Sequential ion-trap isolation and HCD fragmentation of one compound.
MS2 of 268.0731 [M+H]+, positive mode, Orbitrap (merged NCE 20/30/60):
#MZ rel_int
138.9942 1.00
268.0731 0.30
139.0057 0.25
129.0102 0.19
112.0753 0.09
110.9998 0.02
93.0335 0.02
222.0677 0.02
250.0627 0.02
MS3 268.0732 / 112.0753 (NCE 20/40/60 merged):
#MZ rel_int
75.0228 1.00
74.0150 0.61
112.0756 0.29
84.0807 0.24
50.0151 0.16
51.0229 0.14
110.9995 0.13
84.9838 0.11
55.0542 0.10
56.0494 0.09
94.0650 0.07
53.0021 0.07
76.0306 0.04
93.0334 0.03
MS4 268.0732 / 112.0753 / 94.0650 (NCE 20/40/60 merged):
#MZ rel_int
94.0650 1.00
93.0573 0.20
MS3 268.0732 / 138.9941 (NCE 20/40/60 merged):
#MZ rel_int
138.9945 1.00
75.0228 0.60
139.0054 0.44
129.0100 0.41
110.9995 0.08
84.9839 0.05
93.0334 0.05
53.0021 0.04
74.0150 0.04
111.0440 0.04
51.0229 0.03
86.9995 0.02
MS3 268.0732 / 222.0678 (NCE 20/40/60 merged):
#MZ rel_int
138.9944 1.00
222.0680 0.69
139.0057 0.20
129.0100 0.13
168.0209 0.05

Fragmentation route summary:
C13H15ClNO3+, minus C7H5ClO2 gives C6H10NO+, minus H2O gives C6H8N+
C13H15ClNO3+, minus C6H11NO2 gives C7H4ClO+
C13H15ClNO3+, minus CH2O2 gives C12H13ClNO+
Question: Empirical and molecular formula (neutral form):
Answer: C13H14ClNO3
Question: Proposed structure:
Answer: O=C(O)C1CCN(C(=O)c2ccc(Cl)cc2)CC1
